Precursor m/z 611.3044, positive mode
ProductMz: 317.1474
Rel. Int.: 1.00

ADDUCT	[2M+Na]+
FORMULA	C15H22N2O4
FRAGMENTS	317.1474 C15H22N2NaO4+
INSTRUMENT	Bruker timsTOF Pro 2
COLLISION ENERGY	20 eV
CCS	238.5
